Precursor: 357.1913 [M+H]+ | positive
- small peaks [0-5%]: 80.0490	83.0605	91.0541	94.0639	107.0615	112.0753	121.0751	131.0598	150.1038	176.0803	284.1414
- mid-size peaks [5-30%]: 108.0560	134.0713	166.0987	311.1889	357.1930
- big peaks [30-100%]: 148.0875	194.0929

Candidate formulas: C11H28N6O5S (-0.5 ppm), C18H28O7 (+1.5 ppm), C19H24N4O3 (-2.3 ppm), C20H22F2N4 (+7.8 ppm), C19H24F4N2 (-9.9 ppm); 52 CHNOPSFCl formulas within 10 ppm
Formula: C19H24N4O3
Which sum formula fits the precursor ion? C19H25N4O3+
What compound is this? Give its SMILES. CCN(Cc1ccccc1)C(=O)C1CCC(C(=O)O)N1c1cnn(C)c1
Instrument: Bruker timsTOF Pro 2
Energy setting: stepped 20/40/60 eV
Collision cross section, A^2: 181.7
